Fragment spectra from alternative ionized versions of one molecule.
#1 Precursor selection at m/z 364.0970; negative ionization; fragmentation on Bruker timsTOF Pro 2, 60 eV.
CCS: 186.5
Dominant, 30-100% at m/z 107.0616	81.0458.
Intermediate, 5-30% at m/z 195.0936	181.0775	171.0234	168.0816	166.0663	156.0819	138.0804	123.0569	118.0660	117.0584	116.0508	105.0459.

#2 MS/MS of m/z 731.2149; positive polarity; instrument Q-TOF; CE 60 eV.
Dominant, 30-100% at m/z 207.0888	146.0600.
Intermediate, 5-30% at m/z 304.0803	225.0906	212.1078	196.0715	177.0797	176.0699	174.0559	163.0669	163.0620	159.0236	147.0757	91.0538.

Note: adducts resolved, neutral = 365.1043 from 364.0970 as [M-H]-, 365.1038 from 731.2149 as [2M+H]+.
So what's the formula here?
C16H19N3O5S
Fragment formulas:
from the [M-H]- precursor, 171.0234 C6H7N2O2S-; 118.0660 C8H8N-; 116.0508 C8H6N-; 107.0616 C6H7N2-; 105.0459 C6H5N2-
Suggested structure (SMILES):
COCn1nc(C)c(S(=O)(=O)N2CCc3cccc(C(=O)O)c32)c1C
What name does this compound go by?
1-{[1-(methoxymethyl)-3,5-dimethyl-1H-pyrazol-4-yl]sulfonyl}-2,3-dihydro-1H-indole-7-carboxylic acid
